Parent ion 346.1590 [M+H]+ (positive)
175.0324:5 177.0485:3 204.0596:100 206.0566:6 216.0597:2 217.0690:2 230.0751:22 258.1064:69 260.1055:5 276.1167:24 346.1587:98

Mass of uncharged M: 345.1511. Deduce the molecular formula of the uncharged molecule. C18H23N3O2S. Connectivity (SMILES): Cc1cc(N2CCC(OC3CCOC3)CC2)nc(-c2cccs2)n1. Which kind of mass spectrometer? Bruker timsTOF Pro 2. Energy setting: 40 eV. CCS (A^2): 186.8.
